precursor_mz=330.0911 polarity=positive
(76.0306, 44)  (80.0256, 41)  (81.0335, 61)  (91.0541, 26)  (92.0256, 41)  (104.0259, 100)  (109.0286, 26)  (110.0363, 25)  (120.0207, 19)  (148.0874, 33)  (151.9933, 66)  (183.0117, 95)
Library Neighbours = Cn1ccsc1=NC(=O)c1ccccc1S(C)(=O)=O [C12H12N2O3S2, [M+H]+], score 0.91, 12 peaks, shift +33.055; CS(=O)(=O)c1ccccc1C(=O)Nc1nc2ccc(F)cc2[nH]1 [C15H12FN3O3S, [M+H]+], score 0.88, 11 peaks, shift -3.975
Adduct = [M+H]+
Formula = C16H15N3O3S
Fragments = 183.0117 C8H7O3S+, 148.0874 C8H10N3+, 76.0306 C6H4+
Smiles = Cc1cccc2[nH]c(NC(=O)c3ccccc3S(C)(=O)=O)nc12
Instrument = Bruker timsTOF Pro 2
Collision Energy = 60 eV
Ccs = 168.1
